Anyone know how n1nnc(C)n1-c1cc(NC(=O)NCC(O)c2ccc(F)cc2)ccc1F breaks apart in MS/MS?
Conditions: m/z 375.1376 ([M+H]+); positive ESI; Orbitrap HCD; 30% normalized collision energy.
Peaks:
+++ [above 30% of base peak]: m/z 138.0714 [C8H9FN+]	166.0777
++ [5-30%]: m/z 118.0651 [C8H8N+]	125.0510 [C6H6FN2+]	146.0713	177.0461 [C9H6FN2O+]	192.0569
+ [below 5%]: m/z 164.0622
